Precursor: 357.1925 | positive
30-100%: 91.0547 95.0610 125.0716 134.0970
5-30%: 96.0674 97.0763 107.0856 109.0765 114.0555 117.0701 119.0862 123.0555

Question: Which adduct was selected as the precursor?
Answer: [M+H]+
Question: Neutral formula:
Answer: C19H24N4O3
Question: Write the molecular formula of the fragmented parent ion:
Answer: C19H25N4O3+
Question: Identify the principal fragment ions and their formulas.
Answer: 134.0970 C9H12N+; 125.0716 C6H9N2O+; 117.0701 C9H9+; 114.0555 C5H8NO2+; 109.0765 C6H9N2+; 107.0856 C8H11+; 95.0610 C5H7N2+; 91.0547 C7H7+
Question: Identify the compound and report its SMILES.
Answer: CCc1cc(NC(=O)C2OCC(=O)N(C)C2c2cnn(C)c2)ccc1C
Question: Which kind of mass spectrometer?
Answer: Bruker timsTOF Pro 2
Question: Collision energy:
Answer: 60 eV
Question: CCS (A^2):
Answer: 194.4
